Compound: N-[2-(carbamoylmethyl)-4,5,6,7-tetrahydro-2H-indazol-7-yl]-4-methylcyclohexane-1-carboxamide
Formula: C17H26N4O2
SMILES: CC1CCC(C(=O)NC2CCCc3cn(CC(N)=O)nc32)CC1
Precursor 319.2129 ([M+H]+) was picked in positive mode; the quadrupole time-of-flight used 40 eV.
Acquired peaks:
+ (≤ 5 %) at m/z 79.055; 106.065; 131.061.
++ (5–30 %) at m/z 121.076; 150.103.
+++ (> 30 %) at m/z 133.077; 178.098.
Ion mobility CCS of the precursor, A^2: 182.0
